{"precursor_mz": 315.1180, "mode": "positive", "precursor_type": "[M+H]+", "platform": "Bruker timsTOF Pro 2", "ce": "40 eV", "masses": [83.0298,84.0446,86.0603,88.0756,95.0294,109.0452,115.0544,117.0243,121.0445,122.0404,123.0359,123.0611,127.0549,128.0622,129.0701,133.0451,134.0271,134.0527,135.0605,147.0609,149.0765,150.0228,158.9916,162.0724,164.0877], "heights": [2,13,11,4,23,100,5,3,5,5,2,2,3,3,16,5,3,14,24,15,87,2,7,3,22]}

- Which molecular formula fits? C14H19FN2O3S
- Candidate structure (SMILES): O=S(=O)(N1CCOCC1)N1CCCC1c1ccc(F)cc1
